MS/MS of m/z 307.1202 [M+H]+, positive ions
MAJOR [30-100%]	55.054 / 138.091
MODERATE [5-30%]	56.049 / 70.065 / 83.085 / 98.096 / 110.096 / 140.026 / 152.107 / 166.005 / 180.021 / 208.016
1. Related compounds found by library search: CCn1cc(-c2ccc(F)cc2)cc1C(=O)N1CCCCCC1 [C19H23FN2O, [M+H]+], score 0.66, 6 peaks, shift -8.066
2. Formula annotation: C16H19ClN2O2
3. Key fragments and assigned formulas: 152.107 C9H14NO+; 138.091 C8H12NO+; 110.096 C7H12N+; 83.085 C6H11+; 55.054 C4H7+
4. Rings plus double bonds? 8
5. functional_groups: imide, tertiary amine, benzene ring, aryl chloride
6. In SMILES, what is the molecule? O=C1CC(N2CCCCCC2)C(=O)N1c1ccc(Cl)cc1
7. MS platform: Orbitrap ID-X
8. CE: NCE 60%
